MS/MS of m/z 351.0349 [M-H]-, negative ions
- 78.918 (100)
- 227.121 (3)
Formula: C15H17BrN2O3. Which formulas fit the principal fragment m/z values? 227.121 C14H15N2O-; 78.918 Br-. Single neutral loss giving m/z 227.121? CHBrO2. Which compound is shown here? 1-(5-bromopyridine-2-carbonyl)-octahydro-1H-indole-2-carboxylic acid. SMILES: c1(Br)ccc(C(=O)N2C(C(=O)O)CC3CCCCC32)nc1. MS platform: Bruker timsTOF Pro 2. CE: 60 eV. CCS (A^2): 246.1.
